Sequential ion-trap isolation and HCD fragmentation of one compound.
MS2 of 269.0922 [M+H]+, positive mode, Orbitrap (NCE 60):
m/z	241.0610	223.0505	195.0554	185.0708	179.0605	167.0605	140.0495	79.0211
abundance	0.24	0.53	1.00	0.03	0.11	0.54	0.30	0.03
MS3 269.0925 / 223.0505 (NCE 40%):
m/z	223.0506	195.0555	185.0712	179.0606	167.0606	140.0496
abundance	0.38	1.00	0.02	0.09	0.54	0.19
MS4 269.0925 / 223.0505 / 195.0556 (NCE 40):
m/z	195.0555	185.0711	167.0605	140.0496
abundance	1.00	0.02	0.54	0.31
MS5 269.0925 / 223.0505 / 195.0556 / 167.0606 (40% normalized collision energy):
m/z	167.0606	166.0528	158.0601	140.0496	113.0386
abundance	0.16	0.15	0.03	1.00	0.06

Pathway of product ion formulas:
C15H13N2O3+, minus C2H6O gives C13H7N2O2+, minus CO gives C12H7N2O+, minus CO gives C11H7N2+
Based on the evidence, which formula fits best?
C15H12N2O3
Structure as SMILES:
CCOC(=O)c1c[nH]c2c(ccc3cccnc32)c1=O
